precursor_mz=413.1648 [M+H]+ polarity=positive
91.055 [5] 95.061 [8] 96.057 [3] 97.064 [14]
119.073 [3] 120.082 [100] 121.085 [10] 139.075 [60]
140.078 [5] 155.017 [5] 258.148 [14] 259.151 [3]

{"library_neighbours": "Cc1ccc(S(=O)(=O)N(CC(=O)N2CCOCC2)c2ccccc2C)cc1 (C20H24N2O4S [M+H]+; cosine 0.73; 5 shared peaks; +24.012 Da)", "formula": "C21H24N4O3S", "fragments": "155.017 C7H7O2S+, 120.082 C8H10N+, 91.055 C7H7+", "smiles": "Cc1ccc(N(CCC(=O)Nc2cnn(C)c2)S(=O)(=O)c2ccc(C)cc2)cc1", "instrument": "Bruker timsTOF Pro 2", "collision_energy": "40 eV", "ccs": "202.9"}
